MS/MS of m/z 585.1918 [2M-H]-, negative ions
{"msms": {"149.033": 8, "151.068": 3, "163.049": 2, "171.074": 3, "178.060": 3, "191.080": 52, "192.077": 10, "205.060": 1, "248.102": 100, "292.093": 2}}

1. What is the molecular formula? C11H14F3N3O3
2. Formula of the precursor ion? C22H27F6N6O6-
3. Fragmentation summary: 248.102 C10H13F3N3O-, 149.033 C5H4F3N2-
4. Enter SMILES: CC(C(=O)O)C(=O)N(C)Cc1cn(C)nc1C(F)(F)F
5. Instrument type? Bruker timsTOF Pro 2
6. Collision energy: 40 eV
7. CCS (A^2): 220.3
